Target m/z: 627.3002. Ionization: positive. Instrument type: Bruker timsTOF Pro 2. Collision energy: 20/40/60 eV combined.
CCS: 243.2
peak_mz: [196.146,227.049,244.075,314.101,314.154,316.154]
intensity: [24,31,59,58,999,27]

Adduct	[2M+H]+
Formula	C14H23N3O3S
Precursor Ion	C28H47N6O6S2+
Groups	amide; sulfone; pyrazole
Name	N-(2,2-dimethylpropyl)-1-(1,1-dioxo-1lambda6-thiolan-3-yl)-5-methyl-1H-pyrazole-4-carboxamide
Smiles	Cc1c(C(=O)NCC(C)(C)C)cnn1C1CCS(=O)(=O)C1
